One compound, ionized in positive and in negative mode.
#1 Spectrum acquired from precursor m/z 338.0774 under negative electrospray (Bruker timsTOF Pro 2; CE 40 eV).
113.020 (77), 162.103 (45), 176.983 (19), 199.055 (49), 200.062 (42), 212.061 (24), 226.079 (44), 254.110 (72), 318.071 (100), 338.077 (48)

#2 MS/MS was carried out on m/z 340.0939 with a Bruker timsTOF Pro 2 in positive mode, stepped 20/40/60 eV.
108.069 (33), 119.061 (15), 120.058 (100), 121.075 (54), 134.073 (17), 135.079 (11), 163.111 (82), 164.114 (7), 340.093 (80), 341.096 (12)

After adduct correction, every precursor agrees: 339.0847 from 338.0774 as [M-H]-; 339.0866 from 340.0939 as [M+H]+.
Formula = C15H15F2N3O2S
Fragments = from the [M-H]- precursor, 318.071 C15H13FN3O2S-, 176.983 C6H3F2O2S-, 162.103 C9H12N3-, 113.020 C6H3F2-
Smiles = O=S(=O)(Nc1cccnc1N1CCCC1)c1ccc(F)cc1F
Name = 2,4-difluoro-N-[2-(pyrrolidin-1-yl)pyridin-3-yl]benzene-1-sulfonamide
